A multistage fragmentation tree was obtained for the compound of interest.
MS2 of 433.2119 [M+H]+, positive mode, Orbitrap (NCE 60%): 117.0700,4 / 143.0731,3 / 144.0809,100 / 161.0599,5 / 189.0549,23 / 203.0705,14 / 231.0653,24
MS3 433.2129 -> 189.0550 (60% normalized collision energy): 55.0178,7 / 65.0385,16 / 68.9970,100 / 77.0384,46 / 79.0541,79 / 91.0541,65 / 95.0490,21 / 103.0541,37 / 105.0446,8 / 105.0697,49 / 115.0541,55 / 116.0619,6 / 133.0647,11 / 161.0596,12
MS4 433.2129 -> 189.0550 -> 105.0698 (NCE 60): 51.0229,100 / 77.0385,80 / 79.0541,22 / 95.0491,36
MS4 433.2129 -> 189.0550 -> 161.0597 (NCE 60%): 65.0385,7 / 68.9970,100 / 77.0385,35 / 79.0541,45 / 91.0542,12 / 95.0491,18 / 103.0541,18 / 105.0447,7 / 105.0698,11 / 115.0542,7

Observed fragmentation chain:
C26H29N2O4+ -(C15H20N2O)-> C11H9O3+ -(CO)-> C10H9O2+
Q: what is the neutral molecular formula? C26H28N2O4
Translate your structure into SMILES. Cc1cc(=O)oc2cc(OC(C)C)c(CCC(=O)NCCc3c[nH]c4ccccc34)cc12
Which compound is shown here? N-[2-(1H-indol-3-yl)ethyl]-3-[4-methyl-2-oxo-7-(propan-2-yloxy)-2H-chromen-6-yl]propanamide
